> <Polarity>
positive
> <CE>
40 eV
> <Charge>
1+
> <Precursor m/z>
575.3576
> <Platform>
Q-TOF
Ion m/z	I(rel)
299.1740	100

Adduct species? [2M+Na]+
Empirical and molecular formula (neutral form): C16H24N2O2
